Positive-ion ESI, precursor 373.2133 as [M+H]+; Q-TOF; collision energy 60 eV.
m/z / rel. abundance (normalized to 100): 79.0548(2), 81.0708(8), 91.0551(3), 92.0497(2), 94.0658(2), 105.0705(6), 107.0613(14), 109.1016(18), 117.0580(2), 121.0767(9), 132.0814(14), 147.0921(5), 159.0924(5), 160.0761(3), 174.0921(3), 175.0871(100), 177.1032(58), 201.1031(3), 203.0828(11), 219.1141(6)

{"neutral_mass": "372.2049", "formula": "C21H28N2O4", "smiles": "CC(CC(=O)O)(C(=O)Nc1ccc(N2CCCC2=O)cc1)C1CCCCC1", "name": "3-cyclohexyl-3-methyl-3-{[4-(2-oxopyrrolidin-1-yl)phenyl]carbamoyl}propanoic acid"}
